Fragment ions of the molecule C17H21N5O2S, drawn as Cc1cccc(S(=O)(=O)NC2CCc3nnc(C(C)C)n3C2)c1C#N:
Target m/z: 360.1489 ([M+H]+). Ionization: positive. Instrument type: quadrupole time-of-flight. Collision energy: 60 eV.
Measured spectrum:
{(78.034 9); (89.039 17) C7H5+; (95.061 7) C5H7N2+; (96.058 6); (110.072 26) C5H8N3+; (116.050 39) C8H6N+; (122.072 13) C6H8N3+; (123.080 7); (124.087 10) C6H10N3+; (125.096 100); (136.088 6) C7H10N3+; (138.103 49) C7H12N3+; (148.088 31) C8H10N3+; (152.118 13) C8H14N3+; (162.103 7) C9H12N3+; (164.119 15) C9H14N3+; (165.115 9)}
CCS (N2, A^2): 180.2
